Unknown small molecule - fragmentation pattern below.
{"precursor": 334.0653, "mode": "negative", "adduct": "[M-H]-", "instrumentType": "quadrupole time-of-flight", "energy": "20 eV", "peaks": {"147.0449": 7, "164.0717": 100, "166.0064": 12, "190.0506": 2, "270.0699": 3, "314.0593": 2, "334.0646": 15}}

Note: [M-H]- assumed; M = 334.0653 + 1.0073 = 335.0726 Da.
Exam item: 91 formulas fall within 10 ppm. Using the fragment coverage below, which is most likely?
C17H15ClFNO3 +0.4 ppm, 100%
C12H12F3N3O5 -1.0 ppm, 100%
C15H11F2N3O4 +2.4 ppm, 100%
C12H12F3N3O5 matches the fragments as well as C17H15ClFNO3; still, the formula is C17H15ClFNO3 (+0.4 ppm, RDBE 10).
Identify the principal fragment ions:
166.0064 C8H5ClNO-, loss of C9H9FO2
164.0717 C9H10NO2-, loss of C8H4ClFO
147.0449 C9H7O2-, loss of C8H7ClFNO
Fragment-to-structure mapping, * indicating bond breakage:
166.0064 *NC(=O)Cc1c(*)cccc1Cl
164.0717 *NC(Cc1ccccc1)C(=O)O
147.0449 *C(Cc1ccccc1)C(=O)O
The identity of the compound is c1(F)cccc(Cl)c1CC(=O)NC(Cc1ccccc1)C(=O)O, formula C17H15ClFNO3.
A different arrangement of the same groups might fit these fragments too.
